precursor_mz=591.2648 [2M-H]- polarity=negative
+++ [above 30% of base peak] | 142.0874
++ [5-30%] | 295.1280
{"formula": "C12H19F3N2O3", "smiles": "CCC(NC(=O)N1CCC(C(=O)O)C(C)C1)C(F)(F)F", "instrument": "Bruker timsTOF Pro 2", "collision_energy": "40 eV", "ccs": "235.2"}
